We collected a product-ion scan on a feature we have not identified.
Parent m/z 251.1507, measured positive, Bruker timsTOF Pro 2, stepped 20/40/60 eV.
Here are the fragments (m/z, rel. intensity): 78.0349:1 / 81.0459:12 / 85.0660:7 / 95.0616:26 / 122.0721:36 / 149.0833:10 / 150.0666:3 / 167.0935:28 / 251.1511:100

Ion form [M+H]+; neutral M computed as 251.1507 - 1.0073 = 250.1434.
A 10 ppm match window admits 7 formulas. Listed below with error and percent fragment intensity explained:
C12H18N4O2 +1.8 ppm, 100%
C9H19FN4O3 -2.8 ppm, 97%
C10H23N2O3P -4.8 ppm, 99%
On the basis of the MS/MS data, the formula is C12H18N4O2 (+1.8 ppm; 6 rings and double bonds).
Assign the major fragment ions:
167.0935 C7H11N4O+, loss of C5H8O
149.0833 C7H9N4+, loss of C5H10O2
122.0721 C6H8N3+, loss of C6H11NO2
95.0616 C5H7N2+, loss of C7H12N2O2
85.0660 C5H9O+, loss of C7H10N4O
The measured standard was 6-methyl-2-(methylamino)-N-(3-methyloxolan-3-yl)pyrimidine-4-carboxamide (C12H18N4O2), SMILES CNc1nc(C)cc(C(=O)NC2(C)CCOC2)n1.
